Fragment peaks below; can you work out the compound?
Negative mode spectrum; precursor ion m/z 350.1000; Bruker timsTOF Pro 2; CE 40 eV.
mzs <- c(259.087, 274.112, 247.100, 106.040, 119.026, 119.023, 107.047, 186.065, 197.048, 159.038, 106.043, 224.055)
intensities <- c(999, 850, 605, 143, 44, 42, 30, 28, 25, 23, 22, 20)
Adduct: [M+Cl]-
Neutral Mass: 315.1307
Precursor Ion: C13H16ClF3N5O-
Formula: C13H16F3N5O
Rdbe: 7
Groups: amide, pyrazole, trifluoromethyl
Smiles: Cc1cc(C(=O)NC(c2c(C)nn(C)c2C)C(F)(F)F)[nH]n1
